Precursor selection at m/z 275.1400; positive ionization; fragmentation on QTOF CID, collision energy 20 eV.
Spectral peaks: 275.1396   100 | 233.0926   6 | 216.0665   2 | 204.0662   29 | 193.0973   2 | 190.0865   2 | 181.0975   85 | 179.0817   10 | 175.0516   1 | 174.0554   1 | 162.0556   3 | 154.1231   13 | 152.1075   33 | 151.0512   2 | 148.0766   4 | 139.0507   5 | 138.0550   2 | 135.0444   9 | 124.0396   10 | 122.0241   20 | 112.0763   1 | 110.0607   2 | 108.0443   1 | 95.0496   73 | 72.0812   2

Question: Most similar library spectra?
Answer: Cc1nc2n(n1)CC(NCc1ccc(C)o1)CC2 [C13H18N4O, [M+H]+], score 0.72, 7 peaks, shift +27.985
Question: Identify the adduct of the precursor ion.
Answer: [M+H]+
Question: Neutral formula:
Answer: C15H18N2O3
Question: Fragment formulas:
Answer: 233.0926 C12H13N2O3+; 181.0975 C9H13N2O2+; 179.0817 C9H11N2O2+; 154.1231 C9H16NO+; 152.1075 C9H14NO+; 124.0396 C6H6NO2+; 122.0241 C6H4NO2+; 95.0496 C6H7O+
Question: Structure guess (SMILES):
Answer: CC(C)N(Cc1ccc(C)o1)C(=O)c1ccc(O)nc1
